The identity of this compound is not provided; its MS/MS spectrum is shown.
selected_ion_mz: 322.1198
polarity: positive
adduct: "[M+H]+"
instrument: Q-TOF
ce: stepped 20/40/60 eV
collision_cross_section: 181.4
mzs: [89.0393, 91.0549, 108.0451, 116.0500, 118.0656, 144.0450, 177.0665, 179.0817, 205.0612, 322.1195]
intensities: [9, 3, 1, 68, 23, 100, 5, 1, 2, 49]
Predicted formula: C18H15N3O3
Proposed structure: CN1C(=O)COc2ccc(NC(=O)c3ccc4[nH]ccc4c3)cc21
State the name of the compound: N-(4-methyl-3-oxo-3,4-dihydro-2H-1,4-benzoxazin-6-yl)-1H-indole-5-carboxamide
